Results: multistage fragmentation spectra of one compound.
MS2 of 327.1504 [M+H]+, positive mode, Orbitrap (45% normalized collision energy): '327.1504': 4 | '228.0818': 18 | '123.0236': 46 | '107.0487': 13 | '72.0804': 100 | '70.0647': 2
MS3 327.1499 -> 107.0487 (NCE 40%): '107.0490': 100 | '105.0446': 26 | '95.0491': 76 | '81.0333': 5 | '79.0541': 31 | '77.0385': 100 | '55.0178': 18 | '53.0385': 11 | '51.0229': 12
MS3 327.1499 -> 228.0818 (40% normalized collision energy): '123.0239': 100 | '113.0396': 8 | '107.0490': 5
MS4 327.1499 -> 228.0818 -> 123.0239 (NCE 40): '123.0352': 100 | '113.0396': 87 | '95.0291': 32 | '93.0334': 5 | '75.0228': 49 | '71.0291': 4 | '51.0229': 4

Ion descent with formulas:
C19H20FN2O2+ -(C12H13FN2O)-> C7H7O+
C19H20FN2O2+ -(C5H9NO)-> C14H11FNO+ -(C7H7N)-> C7H4FO+
{"formula": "C19H19FN2O2", "smiles": "O=C(Nc1ccc(CC(=O)N2CCCC2)cc1)c1cccc(F)c1"}
